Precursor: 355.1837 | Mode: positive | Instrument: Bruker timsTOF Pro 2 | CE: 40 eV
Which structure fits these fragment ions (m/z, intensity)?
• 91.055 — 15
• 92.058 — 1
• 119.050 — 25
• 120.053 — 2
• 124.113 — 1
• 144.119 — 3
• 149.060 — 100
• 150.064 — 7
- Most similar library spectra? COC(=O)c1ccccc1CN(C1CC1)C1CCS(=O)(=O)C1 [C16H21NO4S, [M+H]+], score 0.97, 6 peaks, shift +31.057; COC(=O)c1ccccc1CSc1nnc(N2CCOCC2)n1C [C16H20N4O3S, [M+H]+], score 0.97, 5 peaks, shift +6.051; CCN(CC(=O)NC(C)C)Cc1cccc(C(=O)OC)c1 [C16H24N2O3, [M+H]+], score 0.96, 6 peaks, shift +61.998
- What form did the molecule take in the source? [M+H]+
- Formulas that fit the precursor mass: C13H22N8O4 (+0.1 ppm), C18H24F2N2O3 (+2.6 ppm), C12H25F2N6O2P (+5.5 ppm), C17H26N2O6 (-7.5 ppm), C18H27ClF4 (+7.6 ppm); 50 CHNOPSFCl formulas within 10 ppm
- What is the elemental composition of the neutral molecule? C18H24F2N2O3
- Top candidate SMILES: CC(NC(=O)NC(C)C1CCC(F)(F)CC1)c1ccc2c(c1)OCO2
